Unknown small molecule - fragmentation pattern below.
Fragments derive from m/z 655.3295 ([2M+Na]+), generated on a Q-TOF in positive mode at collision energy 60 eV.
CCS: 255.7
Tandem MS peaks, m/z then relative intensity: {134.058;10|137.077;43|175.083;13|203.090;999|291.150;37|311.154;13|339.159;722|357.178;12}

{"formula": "C17H21FN4O", "rdbe": "9", "groups": "lactam, benzene ring, aryl fluoride", "smiles": "Cc1cc(F)ccc1C(C)n1cc(CN2CCCCC2=O)nn1"}
